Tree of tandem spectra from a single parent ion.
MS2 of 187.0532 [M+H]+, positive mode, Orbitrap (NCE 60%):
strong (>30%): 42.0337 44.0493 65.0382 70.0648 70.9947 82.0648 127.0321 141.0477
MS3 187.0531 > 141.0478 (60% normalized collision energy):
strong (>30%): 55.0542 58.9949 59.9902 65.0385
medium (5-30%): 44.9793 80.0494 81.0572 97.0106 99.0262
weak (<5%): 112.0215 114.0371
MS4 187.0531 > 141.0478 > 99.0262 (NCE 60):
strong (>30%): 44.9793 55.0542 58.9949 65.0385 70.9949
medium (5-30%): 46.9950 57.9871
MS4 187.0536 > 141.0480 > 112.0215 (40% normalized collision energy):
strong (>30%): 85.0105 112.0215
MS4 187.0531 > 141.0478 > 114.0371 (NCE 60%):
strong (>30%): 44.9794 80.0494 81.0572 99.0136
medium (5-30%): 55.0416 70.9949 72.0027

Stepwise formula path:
C7H11N2O2S+ -(CH2O2)-> C6H9N2S+ -(CH2N2)-> C5H7S+
C7H11N2O2S+ -(CH2O2)-> C6H9N2S+ -(CH3N)-> C5H6NS+
C7H11N2O2S+ -(CH2O2)-> C6H9N2S+ -(CHN)-> C5H8NS+
{"formula": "C7H10N2O2S", "smiles": "CN(C)C(C(=O)O)c1cscn1", "name": "2-(dimethylamino)-2-(1,3-thiazol-4-yl)acetic acid"}
